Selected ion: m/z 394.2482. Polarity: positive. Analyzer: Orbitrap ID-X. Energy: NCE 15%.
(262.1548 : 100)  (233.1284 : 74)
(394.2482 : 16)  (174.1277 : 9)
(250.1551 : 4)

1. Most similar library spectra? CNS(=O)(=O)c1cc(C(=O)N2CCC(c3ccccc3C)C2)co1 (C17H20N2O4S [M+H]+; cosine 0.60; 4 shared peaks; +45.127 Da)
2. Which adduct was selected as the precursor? [M+H]+
3. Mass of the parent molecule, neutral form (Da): 393.2416
4. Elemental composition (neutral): C24H31N3O2
5. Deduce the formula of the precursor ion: C24H32N3O2+
6. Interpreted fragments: 262.1548 C14H20N3O2+; 250.1551 C13H20N3O2+; 233.1284 C13H17N2O2+; 174.1277 C12H16N+
7. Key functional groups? amide; urea; benzene ring
8. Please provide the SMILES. CCN(CC)C(=O)c1ccc(CNC(=O)N2CC(C)(C)C2c2ccccc2)cc1
